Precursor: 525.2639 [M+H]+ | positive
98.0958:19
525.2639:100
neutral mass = 524.2570
formula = C27H36N6O3S
class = Benzene and substituted derivatives / Benzenesulfonamides
name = Fedratinib
smiles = Cc1cnc(Nc2ccc(OCCN3CCCC3)cc2)nc1Nc1cccc(S(=O)(=O)NC(C)(C)C)c1
instrument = Orbitrap ID-X
collision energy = NCE 20%
